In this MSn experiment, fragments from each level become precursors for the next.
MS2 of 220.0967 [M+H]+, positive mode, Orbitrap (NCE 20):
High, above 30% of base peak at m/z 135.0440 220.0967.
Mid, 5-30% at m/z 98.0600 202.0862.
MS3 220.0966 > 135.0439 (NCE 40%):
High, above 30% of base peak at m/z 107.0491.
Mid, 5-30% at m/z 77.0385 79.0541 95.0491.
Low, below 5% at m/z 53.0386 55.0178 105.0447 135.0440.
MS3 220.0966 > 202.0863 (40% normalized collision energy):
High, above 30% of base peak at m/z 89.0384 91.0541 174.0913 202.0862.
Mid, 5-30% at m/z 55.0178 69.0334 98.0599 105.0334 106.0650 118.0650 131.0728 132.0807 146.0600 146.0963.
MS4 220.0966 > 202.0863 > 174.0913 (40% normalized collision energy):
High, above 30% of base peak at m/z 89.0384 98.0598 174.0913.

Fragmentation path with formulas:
C12H14NO3+ -(C4H7NO)-> C8H7O2+
C12H14NO3+ -(H2O)-> C12H12NO2+ -(CO)-> C11H12NO+
Molecular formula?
C12H13NO3
What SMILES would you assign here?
O=C(O)c1ccc(CN2CCCC2=O)cc1
